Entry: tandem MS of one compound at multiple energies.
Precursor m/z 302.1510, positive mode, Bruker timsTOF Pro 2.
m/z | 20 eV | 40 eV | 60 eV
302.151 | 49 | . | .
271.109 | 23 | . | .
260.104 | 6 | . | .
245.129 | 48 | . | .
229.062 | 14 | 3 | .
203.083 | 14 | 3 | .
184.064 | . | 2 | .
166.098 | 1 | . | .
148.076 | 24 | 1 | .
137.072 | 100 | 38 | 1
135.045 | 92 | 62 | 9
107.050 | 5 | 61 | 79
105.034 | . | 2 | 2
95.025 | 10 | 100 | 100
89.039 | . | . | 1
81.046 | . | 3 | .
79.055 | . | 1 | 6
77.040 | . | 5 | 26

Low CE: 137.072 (C7H9N2O+) most intense. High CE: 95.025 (C4H3N2O+) most intense.
Which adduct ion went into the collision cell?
[M+H]+
Formula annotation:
C16H19N3O3
Annotation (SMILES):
CC(C)n1ccc(C(=O)N(C)Cc2ccc(C(=O)O)cc2)n1
